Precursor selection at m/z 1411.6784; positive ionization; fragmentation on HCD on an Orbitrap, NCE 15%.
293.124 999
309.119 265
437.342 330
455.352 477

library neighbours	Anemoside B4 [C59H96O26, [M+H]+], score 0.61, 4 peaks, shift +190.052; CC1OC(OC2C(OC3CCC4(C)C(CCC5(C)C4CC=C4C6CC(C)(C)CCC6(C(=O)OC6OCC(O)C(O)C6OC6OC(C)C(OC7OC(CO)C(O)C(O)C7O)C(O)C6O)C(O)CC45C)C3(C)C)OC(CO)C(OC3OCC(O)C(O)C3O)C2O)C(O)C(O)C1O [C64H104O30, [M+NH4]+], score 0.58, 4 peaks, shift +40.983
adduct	[M+H]+
formula	C66H106O32
groups	carboxylic acid; ester; alcohol; glycoside
smiles	CC1OC(OC2C(C)OC(OC3C(OC(=O)C45CCC(C)(C)CC4C4=CCC6C7(C)CCC(OC8OC(C(=O)O)C(O)C(O)C8OC8OC(CO)C(O)C(OC9OC(C)C(O)C(O)C9O)C8O)C(C)(CO)C7CCC6(C)C4(C)CC5)OC(CO)C(O)C3O)C(O)C2O)C(O)C(O)C1O
